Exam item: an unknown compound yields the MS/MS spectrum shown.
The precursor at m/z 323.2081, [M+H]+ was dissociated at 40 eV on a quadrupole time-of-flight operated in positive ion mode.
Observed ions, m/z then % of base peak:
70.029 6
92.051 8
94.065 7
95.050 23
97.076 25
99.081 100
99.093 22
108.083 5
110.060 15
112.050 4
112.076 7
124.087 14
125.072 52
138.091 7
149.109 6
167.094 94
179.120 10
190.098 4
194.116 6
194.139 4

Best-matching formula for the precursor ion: C16H27N4O3+. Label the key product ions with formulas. 167.094 C7H11N4O+; 125.072 C6H9N2O+; 124.087 C6H10N3+; 110.060 C6H8NO+; 99.093 C5H11N2+; 99.081 C6H11O+; 97.076 C5H9N2+; 95.050 C6H7O+. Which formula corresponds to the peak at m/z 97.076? C5H9N2+. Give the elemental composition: C16H26N4O3. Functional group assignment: amide, methoxy, tertiary amine, piperazine. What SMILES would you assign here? C1CC1C(C)(OC)C(=O)N1CCN(Cc2noc(CC)n2)CC1.
